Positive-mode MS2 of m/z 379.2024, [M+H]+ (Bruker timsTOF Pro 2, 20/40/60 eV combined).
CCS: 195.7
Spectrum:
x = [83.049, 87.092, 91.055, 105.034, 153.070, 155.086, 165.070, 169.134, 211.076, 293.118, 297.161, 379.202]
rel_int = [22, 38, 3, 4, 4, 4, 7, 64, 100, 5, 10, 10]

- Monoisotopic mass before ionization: 378.1943
- Major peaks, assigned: 297.161 C18H21N2O2+; 211.076 C14H11O2+; 169.134 C9H17N2O+; 165.070 C13H9+; 155.086 C12H11+; 153.070 C12H9+; 87.092 C4H11N2+; 83.049 C5H7O+
- Can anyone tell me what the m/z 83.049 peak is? C5H7O+
- Diagnostic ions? 105.034 = benzoyl, 91.055 = benzyl/tropylium
- MolecularFormula: C23H26N2O3
- Candidate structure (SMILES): Oc1ccc(Cc2ccccc2)cc1C(=O)N1CCN(C(=O)C2CC2C)CC1
